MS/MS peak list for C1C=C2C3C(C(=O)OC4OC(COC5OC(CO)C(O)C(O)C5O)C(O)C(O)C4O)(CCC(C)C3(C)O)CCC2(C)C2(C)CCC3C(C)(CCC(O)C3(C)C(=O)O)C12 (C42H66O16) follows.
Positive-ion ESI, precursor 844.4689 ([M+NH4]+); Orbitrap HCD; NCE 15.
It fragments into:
503.3368	100
467.3161	29
485.3264	18
457.3308	7
421.3103	4
439.3200	3
325.1130	3
145.0488	2
221.1543	2
